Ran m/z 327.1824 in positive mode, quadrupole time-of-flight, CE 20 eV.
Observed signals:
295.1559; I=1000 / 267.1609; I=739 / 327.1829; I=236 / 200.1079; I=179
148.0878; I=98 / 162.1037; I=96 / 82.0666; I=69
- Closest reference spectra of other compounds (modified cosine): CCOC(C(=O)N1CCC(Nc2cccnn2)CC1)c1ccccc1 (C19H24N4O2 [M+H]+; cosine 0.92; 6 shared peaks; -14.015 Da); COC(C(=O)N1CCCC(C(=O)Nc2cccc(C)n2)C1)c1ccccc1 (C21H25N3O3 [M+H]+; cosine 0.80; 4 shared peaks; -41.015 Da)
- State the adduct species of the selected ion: [M+H]+
- Monoisotopic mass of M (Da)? 326.1743
- Formulas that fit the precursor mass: C13H25F3N4S (-0.2 ppm), C18H22N4O2 (+2.6 ppm), C11H27N4O5P (+9.9 ppm); 33 CHNOPSFCl formulas within 10 ppm
- Deduce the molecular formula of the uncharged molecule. C18H22N4O2
- Top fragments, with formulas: 295.1559 C17H19N4O+, 267.1609 C16H19N4+, 200.1079 C13H14NO+, 162.1037 C9H12N3+, 148.0878 C8H10N3+
- Propose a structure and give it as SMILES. COC(C(=O)N1CCC(Nc2cccnn2)CC1)c1ccccc1
